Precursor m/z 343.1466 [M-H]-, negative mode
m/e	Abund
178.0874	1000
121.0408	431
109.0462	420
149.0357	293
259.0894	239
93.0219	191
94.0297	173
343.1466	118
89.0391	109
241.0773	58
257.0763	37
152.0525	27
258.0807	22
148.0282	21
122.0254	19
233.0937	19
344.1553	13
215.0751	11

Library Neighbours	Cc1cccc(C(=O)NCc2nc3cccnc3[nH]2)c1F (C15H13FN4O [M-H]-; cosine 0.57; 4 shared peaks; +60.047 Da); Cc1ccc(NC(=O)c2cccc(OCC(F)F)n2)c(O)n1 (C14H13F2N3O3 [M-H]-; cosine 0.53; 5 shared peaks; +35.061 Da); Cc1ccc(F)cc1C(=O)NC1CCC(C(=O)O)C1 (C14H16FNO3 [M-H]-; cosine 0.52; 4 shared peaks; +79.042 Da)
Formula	C19H21FN2O3
Precursor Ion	C19H20FN2O3-
Fragments	259.0894 C14H12FN2O2-; 178.0874 C10H12NO2-; 149.0357 C7H5N2O2-; 121.0408 C6H5N2O-; 109.0462 C7H6F-
Rdbe	10
Smiles	Cc1ccc(C(=O)NCc2ccnc(OC3CCOCC3)c2)cc1F
Instrument	Bruker timsTOF Pro 2
Collision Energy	40 eV
Ccs	196.7
